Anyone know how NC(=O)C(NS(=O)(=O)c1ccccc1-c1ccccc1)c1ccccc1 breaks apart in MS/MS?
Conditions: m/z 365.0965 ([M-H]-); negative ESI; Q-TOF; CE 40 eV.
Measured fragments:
* 153.071 [999] (C12H9-)
* 217.034 [148] (C12H9O2S-)
* 322.092 [59] (C19H16NO2S-)
Ion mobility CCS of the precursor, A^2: 180.9
